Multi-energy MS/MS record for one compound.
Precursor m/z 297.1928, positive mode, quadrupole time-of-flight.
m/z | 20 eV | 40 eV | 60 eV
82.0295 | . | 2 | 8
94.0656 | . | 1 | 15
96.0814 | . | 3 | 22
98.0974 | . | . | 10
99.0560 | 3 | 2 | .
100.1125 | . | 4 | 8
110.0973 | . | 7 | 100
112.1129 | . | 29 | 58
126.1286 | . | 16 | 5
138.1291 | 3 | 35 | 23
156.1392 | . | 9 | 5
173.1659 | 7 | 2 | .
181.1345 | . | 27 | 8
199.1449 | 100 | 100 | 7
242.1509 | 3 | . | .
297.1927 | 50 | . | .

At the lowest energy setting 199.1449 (C10H19N2O2+) is the base peak; at the highest, 110.0973 (C7H12N+) is.
Which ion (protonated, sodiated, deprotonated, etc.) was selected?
[M+H]+
Annotate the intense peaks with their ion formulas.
199.1449 C10H19N2O2+; 181.1345 C10H17N2O+; 138.1291 C9H16N+; 126.1286 C8H16N+; 112.1129 C7H14N+; 110.0973 C7H12N+; 96.0814 C6H10N+; 94.0656 C6H8N+
Candidate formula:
C14H24N4O3
What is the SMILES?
c1(NC(=O)NCC(O)CN2CCC(C)CC2)cc(C)no1
